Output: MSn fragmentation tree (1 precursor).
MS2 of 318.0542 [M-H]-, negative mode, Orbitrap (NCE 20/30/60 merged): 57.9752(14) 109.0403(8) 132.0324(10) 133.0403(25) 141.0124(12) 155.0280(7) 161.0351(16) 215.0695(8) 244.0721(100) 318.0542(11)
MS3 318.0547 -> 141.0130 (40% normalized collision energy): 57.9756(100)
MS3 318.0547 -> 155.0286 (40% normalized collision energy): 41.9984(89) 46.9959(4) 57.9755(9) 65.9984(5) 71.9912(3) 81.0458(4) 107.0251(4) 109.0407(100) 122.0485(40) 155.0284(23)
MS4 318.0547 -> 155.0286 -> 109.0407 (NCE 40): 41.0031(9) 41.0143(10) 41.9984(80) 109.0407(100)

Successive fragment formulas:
C14H12N3O4S- -(C9H7NO3)-> C5H5N2OS-
C14H12N3O4S- -(C8H5NO3)-> C6H7N2OS- -(CH2S)-> C5H5N2O-
1. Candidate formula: C14H13N3O4S
2. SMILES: Cc1cc(=O)nc(SCC(=O)Nc2ccc3c(c2)OCO3)[nH]1
